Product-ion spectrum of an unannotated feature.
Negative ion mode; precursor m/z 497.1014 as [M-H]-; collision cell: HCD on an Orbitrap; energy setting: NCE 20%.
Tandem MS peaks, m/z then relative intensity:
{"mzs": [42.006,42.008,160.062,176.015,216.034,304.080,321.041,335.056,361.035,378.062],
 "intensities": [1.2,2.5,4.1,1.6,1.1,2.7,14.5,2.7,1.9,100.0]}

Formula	C23H17F3N6O2S
Smiles	C(Sc1nnc(-c2ccncc2)n1-c1cccc(C(F)(F)F)c1)C(=O)NC(=O)Nc1ccccc1
